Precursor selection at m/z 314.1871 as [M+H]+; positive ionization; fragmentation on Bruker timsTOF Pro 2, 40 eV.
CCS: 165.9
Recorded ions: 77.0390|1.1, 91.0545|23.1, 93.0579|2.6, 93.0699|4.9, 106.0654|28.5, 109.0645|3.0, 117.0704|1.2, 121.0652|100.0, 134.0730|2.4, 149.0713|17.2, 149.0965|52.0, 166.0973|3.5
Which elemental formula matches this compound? C18H23N3O2
Connectivity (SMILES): COc1ccccc1C(C)(C)NC(=O)NCCc1cccnc1
